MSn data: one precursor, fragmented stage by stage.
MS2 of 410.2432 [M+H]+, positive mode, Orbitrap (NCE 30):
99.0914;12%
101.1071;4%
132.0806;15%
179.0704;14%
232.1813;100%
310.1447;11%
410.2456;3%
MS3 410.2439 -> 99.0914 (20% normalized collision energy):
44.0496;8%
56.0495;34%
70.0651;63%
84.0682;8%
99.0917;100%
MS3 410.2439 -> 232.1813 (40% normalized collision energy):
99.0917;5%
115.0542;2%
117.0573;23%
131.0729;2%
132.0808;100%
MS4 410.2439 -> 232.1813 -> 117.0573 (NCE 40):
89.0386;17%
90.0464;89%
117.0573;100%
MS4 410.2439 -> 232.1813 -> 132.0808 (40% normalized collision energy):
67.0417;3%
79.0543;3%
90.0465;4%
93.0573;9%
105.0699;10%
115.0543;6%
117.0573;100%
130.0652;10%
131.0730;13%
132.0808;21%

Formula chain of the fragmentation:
C24H32N3O3+ -(C19H21NO3)-> C5H11N2+
C24H32N3O3+ -(C10H10O3)-> C14H22N3+ -(C6H15N2)-> C8H7N+
C24H32N3O3+ -(C10H10O3)-> C14H22N3+ -(C5H12N2)-> C9H10N+
Q: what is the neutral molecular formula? C24H31N3O3
Chemical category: Benzenoids > Benzene and substituted derivatives > Benzoic acids and derivatives
Best-matching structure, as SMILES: CC(C)c1cc(C(=O)N2Cc3ccc(CN4CCN(C)CC4)cc3C2)c(O)cc1O
Known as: Onalespib
